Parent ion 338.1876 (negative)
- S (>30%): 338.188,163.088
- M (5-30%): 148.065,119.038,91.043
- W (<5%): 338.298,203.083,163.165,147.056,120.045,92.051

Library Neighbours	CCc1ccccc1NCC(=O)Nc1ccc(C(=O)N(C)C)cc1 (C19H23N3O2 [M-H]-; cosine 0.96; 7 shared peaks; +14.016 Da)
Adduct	[M-H]-
Neutral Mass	339.1947
Candidate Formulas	C20H25N3O2 (+0.6 ppm), C12H30ClN7S (-6.8 ppm), C16H31ClFNO3 (-8.2 ppm), C16H21N9 (+8.5 ppm), C8H22F5N9 (+9.0 ppm); 28 CHNOPSFCl formulas within 10 ppm
Formula	C20H25N3O2
Precursor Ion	C20H24N3O2-
Smiles	CC(C)c1ccccc1NCC(=O)Nc1ccc(C(=O)N(C)C)cc1
Name	N,N-dimethyl-4-(2-{[2-(propan-2-yl)phenyl]amino}acetamido)benzamide
Instrument	Bruker timsTOF Pro 2
Collision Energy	20/40/60 eV combined
Ccs	196.5
